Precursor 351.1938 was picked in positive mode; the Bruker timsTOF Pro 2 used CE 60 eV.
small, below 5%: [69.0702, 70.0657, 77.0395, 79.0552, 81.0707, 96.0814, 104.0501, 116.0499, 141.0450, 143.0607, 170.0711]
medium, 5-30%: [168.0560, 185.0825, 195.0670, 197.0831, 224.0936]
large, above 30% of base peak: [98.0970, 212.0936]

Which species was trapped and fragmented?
[M+H]+
neutral_monoisotopic_mass:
350.1855
Determine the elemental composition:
C19H22N6O
Major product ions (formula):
212.0936 C11H10N5+; 195.0670 C11H7N4+; 98.0970 C6H12N+
Which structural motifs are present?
amide, benzene ring, piperidine, imidazole, pyrimidine
Write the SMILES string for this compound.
N(CC1CCN(C(C)=O)CC1)c1ncnc2c1ncn2-c1ccccc1
